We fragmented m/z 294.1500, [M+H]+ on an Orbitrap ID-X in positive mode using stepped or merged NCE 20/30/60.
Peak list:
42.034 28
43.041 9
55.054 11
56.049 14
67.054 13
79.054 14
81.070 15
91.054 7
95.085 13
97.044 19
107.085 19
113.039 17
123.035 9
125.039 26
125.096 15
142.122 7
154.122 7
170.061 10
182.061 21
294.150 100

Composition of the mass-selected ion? C16H21FNO3+. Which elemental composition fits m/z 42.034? C2H4N+. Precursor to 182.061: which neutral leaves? C7H12O. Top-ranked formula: C16H20FNO3. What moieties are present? amide, benzene ring, aryl fluoride. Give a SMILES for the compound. O=C(COc1cccc(F)c1)N1CC(C2CCOCC2)C1.
